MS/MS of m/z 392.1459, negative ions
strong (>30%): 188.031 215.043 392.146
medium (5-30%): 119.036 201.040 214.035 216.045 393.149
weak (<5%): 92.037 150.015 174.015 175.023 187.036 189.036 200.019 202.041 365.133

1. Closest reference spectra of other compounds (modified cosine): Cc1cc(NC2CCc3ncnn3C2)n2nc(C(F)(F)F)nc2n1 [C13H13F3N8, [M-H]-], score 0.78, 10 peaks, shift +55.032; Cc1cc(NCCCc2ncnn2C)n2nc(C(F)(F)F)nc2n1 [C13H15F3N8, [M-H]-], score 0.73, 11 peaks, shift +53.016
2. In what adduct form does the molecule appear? [M-H]-
3. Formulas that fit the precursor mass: C15H27ClF3NO5 (+0.5 ppm), C12H24N7O6P (+1.5 ppm), C17H18F3N7O (+1.7 ppm), C17H24ClN7S (+7.5 ppm); 116 CHNOPSFCl formulas within 10 ppm
4. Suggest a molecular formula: C17H18F3N7O
5. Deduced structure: Cc1cc(NCc2ccnc(N3CCOCC3)c2)n2nc(C(F)(F)F)nc2n1
6. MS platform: Bruker timsTOF Pro 2
7. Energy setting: 40 eV
8. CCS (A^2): 193.5
